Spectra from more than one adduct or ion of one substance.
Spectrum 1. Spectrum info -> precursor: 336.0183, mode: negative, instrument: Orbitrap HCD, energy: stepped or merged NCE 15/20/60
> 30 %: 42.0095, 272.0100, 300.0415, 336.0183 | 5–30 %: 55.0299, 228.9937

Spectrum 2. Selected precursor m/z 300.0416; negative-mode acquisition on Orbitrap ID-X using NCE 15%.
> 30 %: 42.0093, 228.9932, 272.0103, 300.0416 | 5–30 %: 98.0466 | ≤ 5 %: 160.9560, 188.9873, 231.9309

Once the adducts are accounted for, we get 301.0489 from 336.0183 as [M+Cl]-, 301.0489 from 300.0416 as [M-H]-.
{"formula": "C11H13Cl2N5O", "fragments": "from the [M-H]- precursor, 272.0103 C9H8Cl2N5O-, 98.0466 C2H4N5-", "smiles": "CCOc1c(Cl)cc(Cl)cc1CNc1nnnn1C"}
